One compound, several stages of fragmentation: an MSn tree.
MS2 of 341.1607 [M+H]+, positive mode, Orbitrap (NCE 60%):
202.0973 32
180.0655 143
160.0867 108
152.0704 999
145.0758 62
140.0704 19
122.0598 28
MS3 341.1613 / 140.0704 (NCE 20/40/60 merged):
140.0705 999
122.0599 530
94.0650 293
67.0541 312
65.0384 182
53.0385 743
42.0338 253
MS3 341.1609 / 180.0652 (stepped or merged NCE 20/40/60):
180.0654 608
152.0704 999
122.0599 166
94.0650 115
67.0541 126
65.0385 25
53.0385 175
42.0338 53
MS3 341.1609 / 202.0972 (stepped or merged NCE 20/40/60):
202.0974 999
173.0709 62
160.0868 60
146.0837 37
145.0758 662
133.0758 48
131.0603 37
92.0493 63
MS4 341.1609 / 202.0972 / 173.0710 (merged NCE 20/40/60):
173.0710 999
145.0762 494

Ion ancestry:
C18H21N4O3+, minus C11H11N3O gives C7H10NO2+
C18H21N4O3+, minus C9H11N3 gives C9H10NO3+
C18H21N4O3+, minus C7H9NO2 gives C11H12N3O+, minus CH3N gives C10H9N2O+
1. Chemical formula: C18H20N4O3
2. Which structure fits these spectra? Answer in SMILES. N(Cc1nc2ccccc2n1C)C(=O)Cn1cc(OC)c(=O)cc1C
